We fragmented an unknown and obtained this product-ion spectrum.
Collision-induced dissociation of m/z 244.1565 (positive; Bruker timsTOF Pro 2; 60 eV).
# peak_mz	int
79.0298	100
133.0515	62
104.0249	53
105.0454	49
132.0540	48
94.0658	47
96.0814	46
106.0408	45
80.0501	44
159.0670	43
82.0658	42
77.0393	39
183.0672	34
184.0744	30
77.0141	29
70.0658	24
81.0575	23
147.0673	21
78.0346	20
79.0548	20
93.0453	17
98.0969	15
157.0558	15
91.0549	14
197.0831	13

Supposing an [M+H]+ ion, M works out to 244.1565 - 1.0073 = 243.1492 Da.
A 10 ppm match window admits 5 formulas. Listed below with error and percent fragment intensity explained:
C10H18FN5O -1.3 ppm, 50%
C13H17N5 +3.4 ppm, 88%
C12H21NO4 +8.9 ppm, 37%
In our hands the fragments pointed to C13H17N5: +3.4 ppm, RDBE 8.
Interpretation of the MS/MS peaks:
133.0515 C6H5N4+, loss of C7H13N
106.0408 C5H4N3+, loss of C8H14N2
105.0454 C6H5N2+, loss of C7H13N3
104.0249 C5H2N3+, loss of C8H16N2
96.0814 C6H10N+, loss of C7H8N4
94.0658 C6H8N+, loss of C7H10N4
79.0298 C4H3N2+, loss of C9H15N3
Putative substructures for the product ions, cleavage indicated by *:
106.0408 *c1nccnc1C#N
104.0249 *c1nccnc1C#N
79.0298 *c1nccnc1*
Everything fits CN1C2CCC1CN(c1nccnc1C#N)CC2, a C13H17N5 molecule.
